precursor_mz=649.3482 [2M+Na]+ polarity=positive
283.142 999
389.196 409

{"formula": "C18H23N3O2", "precursor_ion": "C36H46N6NaO4+", "smiles": "c1cc(CNCc2cccnc2N(C)C)c2c(c1)OCCCO2", "instrument": "Bruker timsTOF Pro 2", "collision_energy": "40 eV", "ccs": "261.6"}
